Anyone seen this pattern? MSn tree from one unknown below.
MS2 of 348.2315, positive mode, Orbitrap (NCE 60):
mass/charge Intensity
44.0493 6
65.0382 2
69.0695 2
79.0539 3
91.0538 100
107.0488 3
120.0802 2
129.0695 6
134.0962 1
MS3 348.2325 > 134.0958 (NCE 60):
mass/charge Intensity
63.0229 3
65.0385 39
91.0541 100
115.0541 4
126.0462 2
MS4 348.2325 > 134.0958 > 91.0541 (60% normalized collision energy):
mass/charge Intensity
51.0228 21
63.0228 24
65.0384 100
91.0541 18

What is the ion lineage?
C24H30NO+ -(C15H18O)-> C9H12N+ -(C2H5N)-> C7H7+
Adduct: [M+H]+
Formula: C24H29NO
Smiles: CN(CC#CCC(O)(c1ccccc1)C1CCCC1)Cc1ccccc1
Name: 5-[benzyl(methyl)amino]-1-cyclopentyl-1-phenylpent-3-yn-1-ol
